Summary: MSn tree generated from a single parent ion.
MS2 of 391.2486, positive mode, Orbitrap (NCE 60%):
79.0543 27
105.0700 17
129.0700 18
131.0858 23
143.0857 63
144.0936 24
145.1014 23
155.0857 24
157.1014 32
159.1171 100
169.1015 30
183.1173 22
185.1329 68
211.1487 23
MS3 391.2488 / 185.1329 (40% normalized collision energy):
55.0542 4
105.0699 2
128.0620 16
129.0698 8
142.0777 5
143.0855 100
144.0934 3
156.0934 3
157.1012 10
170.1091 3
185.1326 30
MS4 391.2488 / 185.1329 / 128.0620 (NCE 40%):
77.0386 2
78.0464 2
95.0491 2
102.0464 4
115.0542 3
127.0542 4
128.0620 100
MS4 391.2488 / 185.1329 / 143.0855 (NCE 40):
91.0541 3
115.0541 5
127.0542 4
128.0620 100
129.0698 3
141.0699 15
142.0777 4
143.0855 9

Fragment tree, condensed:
C23H35O5+, minus C9H18O5 gives C14H17+, minus C4H9 gives C10H8+
C23H35O5+, minus C9H18O5 gives C14H17+, minus C3H6 gives C11H11+
Fragmented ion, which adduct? [M+H]+. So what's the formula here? C23H34O5. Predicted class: Organoheterocyclic compounds > Lactones > Delta valerolactones. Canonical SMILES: O=C1CC(O)CC(CCC2C(C)C=CC3=CCCC(OC(=O)C(C)CC)C32)O1. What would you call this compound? Mevastatin.
